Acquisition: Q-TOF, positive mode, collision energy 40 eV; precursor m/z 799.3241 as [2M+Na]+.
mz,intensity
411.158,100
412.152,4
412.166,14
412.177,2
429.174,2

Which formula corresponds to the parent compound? C18H24N6O2S. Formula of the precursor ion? C36H48N12NaO4S2+.
